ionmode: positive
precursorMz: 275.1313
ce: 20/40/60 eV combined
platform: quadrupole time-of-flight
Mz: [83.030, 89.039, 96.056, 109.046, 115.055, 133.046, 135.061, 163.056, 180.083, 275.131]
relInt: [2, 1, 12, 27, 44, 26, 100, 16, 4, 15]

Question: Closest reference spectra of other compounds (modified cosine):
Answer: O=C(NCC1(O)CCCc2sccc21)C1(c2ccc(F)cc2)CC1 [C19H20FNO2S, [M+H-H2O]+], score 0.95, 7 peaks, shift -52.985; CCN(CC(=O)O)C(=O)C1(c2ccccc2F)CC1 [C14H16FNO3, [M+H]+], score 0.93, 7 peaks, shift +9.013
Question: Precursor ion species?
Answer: [M+H]+
Question: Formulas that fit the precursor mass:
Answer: C14H15FN4O (+3.8 ppm), C10H20F2O6 (+4.5 ppm), C7H12F2N10 (+9.4 ppm); 20 CHNOPSFCl formulas within 10 ppm
Question: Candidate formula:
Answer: C14H15FN4O
Question: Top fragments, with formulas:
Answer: 180.083 C10H11FNO+, 163.056 C10H8FO+, 135.061 C9H8F+, 133.046 C9H6F+, 109.046 C7H6F+
Question: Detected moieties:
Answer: amide, benzene ring, aryl fluoride
Question: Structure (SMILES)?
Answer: CC(NC(=O)C1(c2ccccc2F)CC1)c1nc[nH]n1
